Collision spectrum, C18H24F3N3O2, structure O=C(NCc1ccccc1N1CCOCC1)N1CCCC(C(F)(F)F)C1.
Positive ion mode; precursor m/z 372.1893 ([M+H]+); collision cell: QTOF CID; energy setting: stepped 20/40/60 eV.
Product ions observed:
**strong (above 30% of base peak)** 176.108	219.114 [C12H15N2O2+]	372.190 [C18H25F3N3O2+]
**medium (5-30%)** 117.055	118.066	120.082	131.074	146.098	148.113	164.108	180.064 [C7H9F3NO+]
**weak (below 5%)** 91.055	97.046	130.066	132.082	133.090	137.058 [C6H8F3+]
